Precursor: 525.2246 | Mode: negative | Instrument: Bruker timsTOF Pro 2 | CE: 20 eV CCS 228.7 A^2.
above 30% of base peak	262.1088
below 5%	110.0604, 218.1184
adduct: [2M-H]-
formula: C14H17NO4
precursor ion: C28H33N2O8-
fragments: 262.1088 C14H16NO4-
smiles: Cc1oc(CNC(=O)C2CC=CCC2)cc1C(=O)O
